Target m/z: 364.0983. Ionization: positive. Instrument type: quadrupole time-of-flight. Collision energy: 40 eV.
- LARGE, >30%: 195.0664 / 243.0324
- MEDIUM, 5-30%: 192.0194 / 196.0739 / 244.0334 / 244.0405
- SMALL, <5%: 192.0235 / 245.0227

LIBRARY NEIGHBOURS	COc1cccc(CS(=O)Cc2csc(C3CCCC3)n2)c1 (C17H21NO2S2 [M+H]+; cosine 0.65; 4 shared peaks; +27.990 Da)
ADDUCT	[M+Na]+
NEUTRAL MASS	341.1086
FORMULA	C19H19NO3S
SMILES	COc1cccc(CS(=O)Cc2nc(-c3ccccc3)oc2C)c1
NAME	4-{[(3-methoxyphenyl)methanesulfinyl]methyl}-5-methyl-2-phenyl-1,3-oxazole
